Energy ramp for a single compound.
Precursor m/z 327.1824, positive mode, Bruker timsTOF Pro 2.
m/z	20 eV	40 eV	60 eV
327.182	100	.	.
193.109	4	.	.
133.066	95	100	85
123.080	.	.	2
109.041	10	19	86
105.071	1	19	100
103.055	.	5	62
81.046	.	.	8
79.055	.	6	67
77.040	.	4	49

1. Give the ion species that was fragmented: [M+NH4]+
2. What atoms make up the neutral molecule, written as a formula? C18H19N3O2
3. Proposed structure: Cc1ccn(C)c1C(=O)N1CCOC(c2cccc(C#N)c2)C1
